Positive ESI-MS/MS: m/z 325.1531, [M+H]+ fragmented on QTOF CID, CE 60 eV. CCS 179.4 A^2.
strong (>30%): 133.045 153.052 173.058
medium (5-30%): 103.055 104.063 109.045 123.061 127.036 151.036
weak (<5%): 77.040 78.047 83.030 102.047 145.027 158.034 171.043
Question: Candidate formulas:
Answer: C12H17FN8O2 (-0.1 ppm), C17H19F3N2O (+2.7 ppm), C20H18F2N2 (+6.2 ppm), C14H20N4O5 (+7.6 ppm), C16H21FN2O4 (-8.4 ppm); 41 CHNOPSFCl formulas within 10 ppm
Question: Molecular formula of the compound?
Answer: C17H19F3N2O
Question: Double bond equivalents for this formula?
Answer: 8
Question: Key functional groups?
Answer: secondary amine; benzene ring; trifluoromethyl
Question: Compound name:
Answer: {[2-methyl-4-(trifluoromethyl)phenyl]methyl}[(4,5,6,7-tetrahydro-1,2-benzoxazol-3-yl)methyl]amine
Question: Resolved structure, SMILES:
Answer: Cc1cc(C(F)(F)F)ccc1CNCc1noc2c1CCCC2
